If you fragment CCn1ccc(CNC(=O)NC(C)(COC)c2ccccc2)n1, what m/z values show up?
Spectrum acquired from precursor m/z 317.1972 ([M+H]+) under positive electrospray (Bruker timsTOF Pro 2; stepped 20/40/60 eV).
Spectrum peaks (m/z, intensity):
81.0461 20 C4H5N2+
91.0555 7
109.0772 100 C6H9N2+
115.0554 15 C9H7+
117.0711 19 C9H9+
126.1034 28 C6H12N3+
149.0972 24 C10H13O+
169.1093 9 C7H13N4O+
Ion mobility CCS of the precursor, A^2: 174.5
